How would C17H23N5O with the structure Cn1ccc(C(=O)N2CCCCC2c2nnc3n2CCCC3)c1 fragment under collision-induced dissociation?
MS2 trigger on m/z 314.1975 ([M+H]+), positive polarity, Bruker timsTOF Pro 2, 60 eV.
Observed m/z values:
strong: 108.0450 | medium: 124.0873	80.0501 | weak: 82.0406
Collision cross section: 177.6
